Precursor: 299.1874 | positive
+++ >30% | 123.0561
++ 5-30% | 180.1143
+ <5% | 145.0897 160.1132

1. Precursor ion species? [M+H]+
2. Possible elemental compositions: C14H23FN4O2 (-1.3 ppm), C17H22N4O (+2.6 ppm), C13H27FO6 (+3.2 ppm), C16H27ClN2O (-3.6 ppm), C17H30S2 (+4.1 ppm); 17 CHNOPSFCl formulas within 10 ppm
3. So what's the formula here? C17H22N4O
4. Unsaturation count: 9
5. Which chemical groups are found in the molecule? amide, aniline nitrogen, benzene ring, pyrazole
6. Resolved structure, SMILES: Cc1nn(C)cc1C(=O)N1Cc2ccccc2N(C)CC1C
7. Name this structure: 4-(1,3-dimethyl-1H-pyrazole-4-carbonyl)-1,3-dimethyl-2,3,4,5-tetrahydro-1H-1,4-benzodiazepine
8. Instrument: Bruker timsTOF Pro 2
9. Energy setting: 40 eV
10. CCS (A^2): 168.1
